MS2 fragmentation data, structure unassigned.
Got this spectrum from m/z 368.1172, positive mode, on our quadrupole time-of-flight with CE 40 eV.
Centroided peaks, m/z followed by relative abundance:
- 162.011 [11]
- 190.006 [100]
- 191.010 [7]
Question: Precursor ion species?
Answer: [M+H]+
Question: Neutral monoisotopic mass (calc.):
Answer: 367.1088
Question: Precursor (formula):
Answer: C20H19ClN3O2+
Question: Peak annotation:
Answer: 190.006 C10H5ClNO+; 162.011 C9H5ClN+
Question: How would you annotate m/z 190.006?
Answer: C10H5ClNO+
Question: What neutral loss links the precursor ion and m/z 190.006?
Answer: C10H14N2O
Question: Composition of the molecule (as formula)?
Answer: C20H18ClN3O2
Question: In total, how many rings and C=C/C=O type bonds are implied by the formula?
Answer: 13
Question: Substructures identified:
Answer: amide; phenol; aniline nitrogen; benzene ring; pyridine; piperazine; aryl chloride
Question: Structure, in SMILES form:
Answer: O=C(c1ccc(Cl)c2cccnc12)N1CCN(c2ccccc2O)CC1
